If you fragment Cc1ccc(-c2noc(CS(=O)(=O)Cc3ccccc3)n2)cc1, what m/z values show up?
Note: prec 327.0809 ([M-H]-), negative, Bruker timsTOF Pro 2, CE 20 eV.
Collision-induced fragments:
327.0810/100 [C17H15N2O3S-], 236.0264/73 [C10H8N2O3S-], 172.0642/35 [C10H8N2O-], 155.0173/8 [C7H7O2S-]
